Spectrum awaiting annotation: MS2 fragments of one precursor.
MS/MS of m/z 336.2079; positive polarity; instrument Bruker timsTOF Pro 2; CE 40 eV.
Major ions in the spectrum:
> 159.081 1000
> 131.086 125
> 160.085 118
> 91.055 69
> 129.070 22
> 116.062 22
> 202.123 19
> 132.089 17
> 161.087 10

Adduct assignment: [M+H]+. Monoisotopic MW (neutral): 335.1998. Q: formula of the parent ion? C21H26N3O+. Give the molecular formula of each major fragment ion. 159.081 C11H11O+; 131.086 C10H11+; 91.055 C7H7+. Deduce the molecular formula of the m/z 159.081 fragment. C11H11O+. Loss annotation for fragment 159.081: C10H15N3. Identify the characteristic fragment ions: 91.055 = benzyl/tropylium. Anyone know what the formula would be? C21H25N3O. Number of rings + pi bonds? 11. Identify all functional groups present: amide; tertiary amine; benzene ring; pyridine; piperazine. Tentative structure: O=C(c1ccc2c(c1)CCCC2)N1CCN(Cc2ccccn2)CC1. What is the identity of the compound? 1-[(pyridin-2-yl)methyl]-4-(5,6,7,8-tetrahydronaphthalene-2-carbonyl)piperazine.
